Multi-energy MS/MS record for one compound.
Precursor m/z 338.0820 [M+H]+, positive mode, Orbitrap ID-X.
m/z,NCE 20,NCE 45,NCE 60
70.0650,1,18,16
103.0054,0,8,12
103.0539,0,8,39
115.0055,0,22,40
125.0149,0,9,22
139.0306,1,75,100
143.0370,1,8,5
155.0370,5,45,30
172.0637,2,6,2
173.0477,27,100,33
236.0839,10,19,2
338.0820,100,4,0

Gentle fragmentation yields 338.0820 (C16H18Cl2N3O+) as the main ion, while stronger fragmentation makes 139.0306 (C8H8Cl+) the main ion.
What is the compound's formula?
C16H17Cl2N3O
Annotated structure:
O=C(CCc1cccc(Cl)c1)N1CC(Cn2cc(Cl)cn2)C1
